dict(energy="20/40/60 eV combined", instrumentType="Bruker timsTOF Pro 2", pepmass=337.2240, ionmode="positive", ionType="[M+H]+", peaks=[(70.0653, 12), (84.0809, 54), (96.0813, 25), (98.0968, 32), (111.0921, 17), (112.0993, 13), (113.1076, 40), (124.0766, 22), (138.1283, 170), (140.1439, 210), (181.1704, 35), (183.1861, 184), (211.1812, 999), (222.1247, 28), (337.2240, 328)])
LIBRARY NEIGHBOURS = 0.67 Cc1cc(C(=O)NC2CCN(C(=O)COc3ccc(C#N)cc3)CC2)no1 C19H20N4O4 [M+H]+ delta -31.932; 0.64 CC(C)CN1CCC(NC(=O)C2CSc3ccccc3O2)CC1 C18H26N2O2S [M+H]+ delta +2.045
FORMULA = C17H28N4O3
SMILES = Cc1cc(NC(=O)CN(C)C2CCCN(CC(C)(C)C)C2=O)no1
